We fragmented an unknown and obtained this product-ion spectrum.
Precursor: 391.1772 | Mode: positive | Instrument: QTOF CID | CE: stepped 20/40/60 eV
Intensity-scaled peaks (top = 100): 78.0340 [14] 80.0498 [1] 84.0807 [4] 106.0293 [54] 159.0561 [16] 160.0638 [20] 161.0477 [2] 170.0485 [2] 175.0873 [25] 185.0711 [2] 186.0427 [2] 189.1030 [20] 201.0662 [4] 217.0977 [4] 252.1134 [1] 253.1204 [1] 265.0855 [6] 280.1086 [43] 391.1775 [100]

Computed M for [M+H]+: 391.1772 - 1.0073 = 390.1699
The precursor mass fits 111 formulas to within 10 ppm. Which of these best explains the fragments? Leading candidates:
C15H22N10OS +0.1 ppm, 95%
C13H24FN8O3P +1.6 ppm, 95%
C22H22N4O3 +1.9 ppm, 100%
C12H23FN10O2S -2.8 ppm, 95%
C12H20F2N10O3 +2.9 ppm, 97%
Highest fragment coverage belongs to C22H22N4O3, which deviates by +1.9 ppm and has RDBE 14.
Major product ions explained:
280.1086 C16H14N3O2+, loss of C6H9NO
189.1030 C11H13N2O+, loss of C11H10N2O2
175.0873 C10H11N2O+, loss of C12H12N2O2
160.0638 C9H8N2O+, loss of C13H15N2O2
159.0561 C9H7N2O+, loss of C13H16N2O2
106.0293 C6H4NO+, loss of C16H19N3O2
78.0340 C5H4N+, loss of C17H19N3O3
For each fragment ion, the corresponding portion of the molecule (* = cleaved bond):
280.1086 *C(=O)N1CCCCC1C(=O)Nc1ccc(*)c2ncccc12
189.1030 *C1CCCCN1C(=O)c1cccnc1
175.0873 *Nc1ccc(OC)c2ncccc12
159.0561 *Nc1ccc(O*)c2ncccc12
We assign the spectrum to N-(8-methoxyquinolin-5-yl)-1-(pyridine-3-carbonyl)piperidine-2-carboxamide, formula C22H22N4O3, SMILES c1(OC)ccc(NC(=O)C2CCCCN2C(=O)c2cccnc2)c2cccnc12.
